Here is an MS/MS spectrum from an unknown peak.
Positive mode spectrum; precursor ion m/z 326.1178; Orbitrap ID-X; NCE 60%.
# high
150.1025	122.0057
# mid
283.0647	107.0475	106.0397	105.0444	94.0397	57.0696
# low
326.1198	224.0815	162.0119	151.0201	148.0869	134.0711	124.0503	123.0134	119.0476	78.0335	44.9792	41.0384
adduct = [M+H]+
neutral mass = 325.1110
precursor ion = C15H16N7S+
fragments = 105.0444 C6H5N2+; 57.0696 C4H9+
diagnostic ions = 57.0696 = butyl cation
formula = C15H15N7S
rdbe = 12
groups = pyridine; pyrazole
smiles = CC(C)Cc1cc(-c2nnc3sc(-c4ccncc4)nn23)n[nH]1
